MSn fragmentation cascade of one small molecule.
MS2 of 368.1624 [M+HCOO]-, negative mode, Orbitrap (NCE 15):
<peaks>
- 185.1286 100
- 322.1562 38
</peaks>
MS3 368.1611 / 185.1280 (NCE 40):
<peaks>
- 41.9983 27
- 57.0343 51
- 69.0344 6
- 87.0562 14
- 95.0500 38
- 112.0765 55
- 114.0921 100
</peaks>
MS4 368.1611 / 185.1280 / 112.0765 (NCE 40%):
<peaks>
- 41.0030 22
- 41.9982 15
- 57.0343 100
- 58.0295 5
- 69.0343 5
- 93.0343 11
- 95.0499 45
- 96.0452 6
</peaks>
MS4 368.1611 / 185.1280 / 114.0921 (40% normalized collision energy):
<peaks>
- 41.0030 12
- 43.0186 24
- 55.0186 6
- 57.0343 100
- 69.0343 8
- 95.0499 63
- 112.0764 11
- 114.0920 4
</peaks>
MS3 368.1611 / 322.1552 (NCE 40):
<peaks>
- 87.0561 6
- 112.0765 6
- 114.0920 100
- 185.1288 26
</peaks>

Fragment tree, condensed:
C17H23FN3O5-, minus CH2O2 gives C16H21FN3O3-
- Suggest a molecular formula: C16H22FN3O3
- Structure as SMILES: CCNC(=O)NC1CCCC(OC(=O)Nc2ccc(F)cc2)C1
